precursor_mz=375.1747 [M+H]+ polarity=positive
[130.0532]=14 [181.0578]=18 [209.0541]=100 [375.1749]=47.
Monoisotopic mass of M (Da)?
374.1667
What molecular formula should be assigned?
C18H20F2N6O
Predicted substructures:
amide; benzene ring; piperidine; imidazole
Compound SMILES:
Cn1cnnc1C1CCCN(C(=O)c2ccc3c(c2)nc(C(F)F)n3C)C1
Which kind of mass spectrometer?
Bruker timsTOF Pro 2
Collision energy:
20/40/60 eV combined
Collision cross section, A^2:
190.9
